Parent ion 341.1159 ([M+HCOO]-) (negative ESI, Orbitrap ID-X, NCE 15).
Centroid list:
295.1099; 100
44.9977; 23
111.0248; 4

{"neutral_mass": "296.1172", "formula": "C14H17FN2O4", "fragments": "295.1099 C14H16FN2O4-, 111.0248 C6H4FO-", "neutral_losses": "CH2O2 (formic acid from the adduct) to 295.1099", "smiles": "OC1(C(N)=O)CCN(C(=O)COc2ccccc2F)CC1"}
